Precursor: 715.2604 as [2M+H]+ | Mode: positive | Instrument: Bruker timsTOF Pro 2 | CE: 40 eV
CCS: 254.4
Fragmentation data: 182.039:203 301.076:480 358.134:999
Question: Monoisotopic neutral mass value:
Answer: 357.1259
Question: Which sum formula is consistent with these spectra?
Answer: C17H19N5O2S
Question: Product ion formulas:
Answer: 182.039 C7H8N3OS+
Question: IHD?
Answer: 11
Question: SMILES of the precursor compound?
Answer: O=C(CSc1nncn1C1CC1)Nc1cccc(C(=O)NC2CC2)c1
